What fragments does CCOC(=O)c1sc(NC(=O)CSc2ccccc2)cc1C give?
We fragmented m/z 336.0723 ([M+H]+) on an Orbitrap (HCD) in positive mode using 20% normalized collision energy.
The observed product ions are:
114.0368 5
123.0260 7
140.0162 8
158.0268 5
186.0583 100
236.0495 3
336.0731 7
